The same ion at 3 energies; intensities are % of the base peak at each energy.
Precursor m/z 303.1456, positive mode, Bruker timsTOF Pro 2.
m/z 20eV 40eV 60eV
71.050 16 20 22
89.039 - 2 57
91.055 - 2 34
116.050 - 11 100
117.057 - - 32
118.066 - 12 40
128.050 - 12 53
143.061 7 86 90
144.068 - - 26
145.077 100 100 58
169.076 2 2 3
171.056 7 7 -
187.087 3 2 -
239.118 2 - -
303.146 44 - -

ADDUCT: [M+H]+
FRAGMENTS: 143.061 C9H7N2+, 128.050 C9H6N+, 118.066 C8H8N+, 116.050 C8H6N+, 71.050 C4H7O+
FORMULA: C15H18N4O3
SMILES: C1CCOC1CC(=O)Nc1ccc(-n2cc(CO)nn2)cc1
